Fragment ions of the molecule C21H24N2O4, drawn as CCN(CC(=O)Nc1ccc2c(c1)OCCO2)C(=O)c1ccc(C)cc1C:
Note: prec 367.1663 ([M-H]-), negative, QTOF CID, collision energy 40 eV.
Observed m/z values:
121.0169	0.28 <C6H3NO2->
122.0272	0.16
149.0124	1.00
190.1227	0.12 <C12H16NO->
267.0924	0.04
339.1326	0.10 <C19H19N2O4->
